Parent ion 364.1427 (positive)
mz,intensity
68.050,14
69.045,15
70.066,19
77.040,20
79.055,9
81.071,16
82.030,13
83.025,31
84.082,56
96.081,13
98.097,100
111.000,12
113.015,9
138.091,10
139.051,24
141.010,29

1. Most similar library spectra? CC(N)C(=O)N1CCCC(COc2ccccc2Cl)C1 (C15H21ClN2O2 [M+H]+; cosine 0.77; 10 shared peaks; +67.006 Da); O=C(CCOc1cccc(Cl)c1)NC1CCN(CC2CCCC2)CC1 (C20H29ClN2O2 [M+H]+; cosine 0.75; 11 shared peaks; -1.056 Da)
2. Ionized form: [M+H]+
3. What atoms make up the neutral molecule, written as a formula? C18H22ClN3O3
4. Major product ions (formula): 98.097 C6H12N+, 84.082 C5H10N+, 83.025 C3H3N2O+
5. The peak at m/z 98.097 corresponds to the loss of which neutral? C12H11ClN2O3
6. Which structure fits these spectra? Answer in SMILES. Cc1noc(CCC(=O)N2CCCC(COc3ccccc3Cl)C2)n1
7. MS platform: Bruker timsTOF Pro 2
8. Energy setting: 60 eV
9. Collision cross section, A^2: 181.9
